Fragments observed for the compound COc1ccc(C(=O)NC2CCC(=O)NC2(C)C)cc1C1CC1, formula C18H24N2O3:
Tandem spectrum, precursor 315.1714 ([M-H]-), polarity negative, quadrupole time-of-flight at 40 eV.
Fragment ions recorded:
315.172 14 C18H23N2O3-
244.134 19 C15H18NO2-
244.122 7 C14H16N2O2-
242.117 4 C15H16NO2-
229.113 18
229.107 5
215.094 7 C13H13NO2-
202.085 57
190.086 38 C11H12NO2-
160.052 100 C10H8O2-
158.062 3 C10H8NO-
132.058 94 C9H8O-
Ion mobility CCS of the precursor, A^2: 186.4
